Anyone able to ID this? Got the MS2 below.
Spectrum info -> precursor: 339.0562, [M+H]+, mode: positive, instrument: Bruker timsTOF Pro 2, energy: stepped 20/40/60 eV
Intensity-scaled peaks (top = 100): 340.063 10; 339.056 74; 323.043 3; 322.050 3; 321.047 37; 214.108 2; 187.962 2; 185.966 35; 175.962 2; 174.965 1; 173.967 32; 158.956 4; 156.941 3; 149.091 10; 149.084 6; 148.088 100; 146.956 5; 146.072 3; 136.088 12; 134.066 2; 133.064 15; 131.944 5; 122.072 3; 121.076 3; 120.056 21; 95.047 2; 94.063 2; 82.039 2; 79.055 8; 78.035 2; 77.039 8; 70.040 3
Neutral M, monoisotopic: 338.0491. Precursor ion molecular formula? C12H16BrN6O+. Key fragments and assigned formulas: 321.047 C12H14BrN6+, 185.966 C5H5BrN3+, 173.967 C4H5BrN3+, 148.088 C8H10N3+, 136.088 C7H10N3+, 120.056 C6H6N3+, 79.055 C6H7+, 77.039 C6H5+. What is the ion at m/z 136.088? C7H10N3+. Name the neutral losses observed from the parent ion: H2O (water) to 321.047. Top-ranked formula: C12H15BrN6O. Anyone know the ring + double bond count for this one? 8. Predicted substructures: alcohol; aniline nitrogen; pyrimidine; aryl bromide. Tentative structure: OC1CC(c2nnc[nH]2)CC1CNc1ncncc1Br.
